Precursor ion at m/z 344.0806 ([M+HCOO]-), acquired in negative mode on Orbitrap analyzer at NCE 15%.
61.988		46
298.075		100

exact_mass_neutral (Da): 299.0825. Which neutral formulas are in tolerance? C16H14ClN3O (-0.5 ppm), C10H15F2NO7 (+2.5 ppm), C11H14ClF4N3 (+3.9 ppm); 17 CHNOPSFCl formulas within 5 ppm. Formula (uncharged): C16H14ClN3O. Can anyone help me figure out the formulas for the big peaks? 298.075 C16H13ClN3O-.
